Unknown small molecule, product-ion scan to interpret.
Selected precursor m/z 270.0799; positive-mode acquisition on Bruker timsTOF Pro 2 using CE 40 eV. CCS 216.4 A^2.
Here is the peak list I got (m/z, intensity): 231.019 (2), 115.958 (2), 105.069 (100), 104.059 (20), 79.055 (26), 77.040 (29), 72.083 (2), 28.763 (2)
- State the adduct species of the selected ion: [M+H-H2O]+
- Calc. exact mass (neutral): 287.0827
- Deduce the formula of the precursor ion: C12H16NO4S+
- Interpreted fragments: 105.069 C8H9+, 79.055 C6H7+, 77.040 C6H5+
- Formula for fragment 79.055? C6H7+
- Loss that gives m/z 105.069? C4H7NO4S
- Which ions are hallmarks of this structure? 77.040 = phenyl
- Which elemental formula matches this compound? C12H17NO5S
- How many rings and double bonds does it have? 5
- Substructure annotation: carboxylic acid, alcohol, sulfonamide, benzene ring
- Please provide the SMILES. OC(=O)C(CCO)NS(=O)(=O)c1ccccc1CC
- What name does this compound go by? 2-(2-ethylbenzenesulfonamido)-4-hydroxybutanoic acid
